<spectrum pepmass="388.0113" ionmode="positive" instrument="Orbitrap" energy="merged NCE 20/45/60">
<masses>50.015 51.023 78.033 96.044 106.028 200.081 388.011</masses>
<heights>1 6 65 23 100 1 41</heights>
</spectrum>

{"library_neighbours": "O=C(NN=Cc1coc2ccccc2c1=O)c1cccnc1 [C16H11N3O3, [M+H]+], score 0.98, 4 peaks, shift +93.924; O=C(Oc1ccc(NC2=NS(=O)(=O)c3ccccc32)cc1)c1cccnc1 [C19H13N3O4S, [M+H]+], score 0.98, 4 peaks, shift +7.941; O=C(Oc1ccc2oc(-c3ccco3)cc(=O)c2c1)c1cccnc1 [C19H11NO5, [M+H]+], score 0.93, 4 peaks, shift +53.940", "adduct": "[M+H]+", "formula": "C17H14BrN3OS", "class": "Organosulfur compounds > Thioethers > Aryl thioethers", "smiles": "Cc1nn(C(=O)c2cccnc2)c(C)c1Sc1ccc(Br)cc1"}
